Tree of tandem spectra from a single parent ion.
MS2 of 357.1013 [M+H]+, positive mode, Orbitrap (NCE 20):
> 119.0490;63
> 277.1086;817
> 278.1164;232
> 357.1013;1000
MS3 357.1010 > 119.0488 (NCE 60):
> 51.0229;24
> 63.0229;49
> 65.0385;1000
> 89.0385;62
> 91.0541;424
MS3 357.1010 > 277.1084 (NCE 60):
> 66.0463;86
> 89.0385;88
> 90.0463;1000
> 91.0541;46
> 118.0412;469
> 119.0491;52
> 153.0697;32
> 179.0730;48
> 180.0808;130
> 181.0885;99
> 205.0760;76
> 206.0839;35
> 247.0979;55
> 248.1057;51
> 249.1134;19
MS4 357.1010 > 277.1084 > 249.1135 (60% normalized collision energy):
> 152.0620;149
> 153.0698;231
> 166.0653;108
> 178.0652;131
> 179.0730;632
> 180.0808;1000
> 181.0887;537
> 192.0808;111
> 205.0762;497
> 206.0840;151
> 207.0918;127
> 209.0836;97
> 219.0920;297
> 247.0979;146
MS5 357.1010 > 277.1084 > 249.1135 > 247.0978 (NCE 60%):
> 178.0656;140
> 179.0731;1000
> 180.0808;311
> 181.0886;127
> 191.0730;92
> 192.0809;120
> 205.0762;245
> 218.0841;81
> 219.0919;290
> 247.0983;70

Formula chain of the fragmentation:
C17H17N4O3S+ -(C9H10N4O2S)-> C8H7O+
C17H17N4O3S+ -(CH4O2S)-> C16H13N4O+ -(CO)-> C15H13N4+ -(H2)-> C15H11N4+
Formula	C17H16N4O3S
Smiles	CS(=O)(=O)Cc1ccc(C(=O)Nc2cccc(-c3ncn[nH]3)c2)cc1
